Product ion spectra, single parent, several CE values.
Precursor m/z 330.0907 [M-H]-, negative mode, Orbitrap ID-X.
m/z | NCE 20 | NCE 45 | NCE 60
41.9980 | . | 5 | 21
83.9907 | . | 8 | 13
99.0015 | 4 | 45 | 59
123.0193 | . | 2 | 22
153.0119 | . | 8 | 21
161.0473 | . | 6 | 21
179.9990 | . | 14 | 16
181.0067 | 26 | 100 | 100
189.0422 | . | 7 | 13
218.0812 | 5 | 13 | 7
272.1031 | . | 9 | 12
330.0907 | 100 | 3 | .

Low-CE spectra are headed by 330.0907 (C16H16N3O3S-); high-CE spectra are headed by 181.0067 (C7H5N2O2S-).
Which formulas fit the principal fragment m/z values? 218.0812 C12H12NO3-, 181.0067 C7H5N2O2S-, 179.9990 C7H4N2O2S-, 161.0473 C9H7NO2-, 153.0119 C6H5N2OS-, 123.0193 C5H3N2O2-, 99.0015 C3H3N2S-, 83.9907 C3H2NS-
Best-fit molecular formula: C16H17N3O3S
Top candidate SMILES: CCOc1ccc(N2CC(C(=O)Nc3nccs3)CC2=O)cc1
Give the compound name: 1-(4-ethoxyphenyl)-5-oxo-N-(1,3-thiazol-2-yl)pyrrolidine-3-carboxamide
